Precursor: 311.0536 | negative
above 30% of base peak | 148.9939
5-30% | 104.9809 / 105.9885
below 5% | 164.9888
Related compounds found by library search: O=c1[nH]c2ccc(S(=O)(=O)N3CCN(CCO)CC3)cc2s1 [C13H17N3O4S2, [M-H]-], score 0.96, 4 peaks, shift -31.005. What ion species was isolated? [M-H]-. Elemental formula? C13H16N2O3S2. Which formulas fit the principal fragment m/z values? 148.9939 C7H3NOS-. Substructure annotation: sulfonamide, benzene ring, pyrrolidine, thiazole. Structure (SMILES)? CC1(C)CCCN1S(=O)(=O)c1ccc2[nH]c(=O)sc2c1. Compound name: 6-[(2,2-dimethylpyrrolidin-1-yl)sulfonyl]-2,3-dihydro-1,3-benzothiazol-2-one. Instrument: Bruker timsTOF Pro 2. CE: 60 eV. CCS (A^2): 170.3.
